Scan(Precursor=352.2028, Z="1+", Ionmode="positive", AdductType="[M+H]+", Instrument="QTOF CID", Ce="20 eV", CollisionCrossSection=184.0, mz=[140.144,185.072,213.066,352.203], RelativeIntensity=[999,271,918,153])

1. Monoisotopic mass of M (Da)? 351.1947
2. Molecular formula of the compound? C21H25N3O2
3. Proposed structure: O=C(Cn1nc(-c2ccccc2)ccc1=O)N1CCCC2(CCCC2)C1
